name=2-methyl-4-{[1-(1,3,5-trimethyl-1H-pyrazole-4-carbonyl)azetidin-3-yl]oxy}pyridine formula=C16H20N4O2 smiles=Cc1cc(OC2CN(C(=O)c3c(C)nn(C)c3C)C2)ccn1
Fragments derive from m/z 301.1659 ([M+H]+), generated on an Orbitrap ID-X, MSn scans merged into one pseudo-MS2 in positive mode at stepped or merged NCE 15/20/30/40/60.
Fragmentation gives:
{"peak_list": {"42.0338": 3, "43.0291": 2, "53.0385": 4, "56.0494": 8, "65.0385": 7, "66.0463": 8, "67.0177": 4, "68.0494": 3, "79.0541": 5, "81.0697": 2, "136.0868": 11, "137.0708": 100, "162.1024": 6, "192.1130": 21, "246.1239": 16, "301.1663": 21}}
